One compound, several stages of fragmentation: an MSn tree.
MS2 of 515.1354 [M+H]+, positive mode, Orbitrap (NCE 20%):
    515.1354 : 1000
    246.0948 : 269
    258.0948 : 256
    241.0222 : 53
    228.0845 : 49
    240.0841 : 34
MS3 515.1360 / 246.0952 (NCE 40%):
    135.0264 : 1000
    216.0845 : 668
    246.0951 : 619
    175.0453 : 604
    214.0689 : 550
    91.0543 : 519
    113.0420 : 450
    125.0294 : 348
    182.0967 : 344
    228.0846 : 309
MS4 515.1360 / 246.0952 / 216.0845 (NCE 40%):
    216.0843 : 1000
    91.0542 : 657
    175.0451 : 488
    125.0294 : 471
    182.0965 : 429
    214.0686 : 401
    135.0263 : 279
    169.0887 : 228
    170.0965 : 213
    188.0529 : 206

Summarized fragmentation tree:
C25H22F3N4O3S+, minus C11H6F3N3O2 gives C14H16NOS+, minus CH2O gives C13H14NS+
Which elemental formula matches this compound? C25H21F3N4O3S
Any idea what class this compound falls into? Oxadiazoles
What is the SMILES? O=C(NCC1(c2nc(-c3ccccc3)cs2)CCOCC1)c1cccc(-c2noc(C(F)(F)F)n2)c1
